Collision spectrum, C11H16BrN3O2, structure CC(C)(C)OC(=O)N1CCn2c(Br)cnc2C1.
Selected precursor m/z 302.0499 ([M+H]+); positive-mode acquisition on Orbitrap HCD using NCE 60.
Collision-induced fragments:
Small (below 5%):
44.050
Medium (5-30%):
122.071; 158.955; 245.988
Large (above 30% of base peak):
56.049; 201.998
